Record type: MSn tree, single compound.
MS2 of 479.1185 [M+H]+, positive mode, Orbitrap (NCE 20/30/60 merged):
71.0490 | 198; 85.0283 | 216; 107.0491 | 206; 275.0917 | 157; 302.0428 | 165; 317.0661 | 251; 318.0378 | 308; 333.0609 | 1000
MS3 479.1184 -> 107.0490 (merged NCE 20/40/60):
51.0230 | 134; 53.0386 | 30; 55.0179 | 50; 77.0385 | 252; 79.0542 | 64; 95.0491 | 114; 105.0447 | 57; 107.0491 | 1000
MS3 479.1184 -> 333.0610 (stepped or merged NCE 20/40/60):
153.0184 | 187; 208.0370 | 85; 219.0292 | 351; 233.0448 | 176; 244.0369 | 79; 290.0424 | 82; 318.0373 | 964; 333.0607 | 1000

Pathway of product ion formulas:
C22H23O12+ -(C15H16O11)-> C7H7O+
C22H23O12+ -(C6H10O4)-> C16H13O8+
1. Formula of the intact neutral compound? C22H22O12
2. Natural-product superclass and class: Shikimates and Phenylpropanoids / Flavonoids
3. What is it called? Mearnsitrin
4. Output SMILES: COc1c(O)cc(-c2oc3cc(O)cc(O)c3c(=O)c2OC2OC(C)C(O)C(O)C2O)cc1O
5. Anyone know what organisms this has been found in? Syzygium samarangense, Acacia silvestris and 5 more
